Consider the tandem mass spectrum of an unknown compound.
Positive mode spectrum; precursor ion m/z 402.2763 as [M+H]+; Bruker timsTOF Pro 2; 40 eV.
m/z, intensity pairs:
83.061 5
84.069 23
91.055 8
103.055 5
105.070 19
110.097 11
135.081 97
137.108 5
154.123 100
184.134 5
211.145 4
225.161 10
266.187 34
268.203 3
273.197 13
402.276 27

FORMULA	C23H35N3O3
SMILES	COCc1ccc(CN2CCN(C3CCCN(C4CCOCC4)C3=O)CC2)cc1
